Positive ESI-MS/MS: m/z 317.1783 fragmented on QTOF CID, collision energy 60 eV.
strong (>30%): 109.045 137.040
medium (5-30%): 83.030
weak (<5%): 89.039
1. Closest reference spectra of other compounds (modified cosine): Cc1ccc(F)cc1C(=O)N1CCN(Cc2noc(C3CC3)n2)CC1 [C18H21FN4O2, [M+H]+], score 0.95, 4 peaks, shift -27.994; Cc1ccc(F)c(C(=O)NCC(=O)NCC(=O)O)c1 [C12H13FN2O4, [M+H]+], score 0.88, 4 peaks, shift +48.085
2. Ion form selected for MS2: [M+H]+
3. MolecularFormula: C17H21FN4O
4. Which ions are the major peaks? 137.040 C8H6FO+; 109.045 C7H6F+
5. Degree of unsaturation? 9
6. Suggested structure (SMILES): Cc1cc(F)ccc1C(=O)N1CCn2c(CC(C)C)nnc2C1
